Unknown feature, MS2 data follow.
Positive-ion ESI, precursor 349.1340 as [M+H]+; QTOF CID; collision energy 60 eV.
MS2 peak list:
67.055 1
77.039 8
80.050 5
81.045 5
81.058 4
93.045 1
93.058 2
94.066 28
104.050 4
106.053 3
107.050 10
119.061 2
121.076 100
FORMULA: C16H20N4O3S
NAME: 1-[(4-methanesulfonylphenyl)methyl]-3-(4,5,6,7-tetrahydro-1H-indazol-7-yl)urea
SMILES: C(NC(=O)NC1CCCc2cn[nH]c21)c1ccc(S(C)(=O)=O)cc1
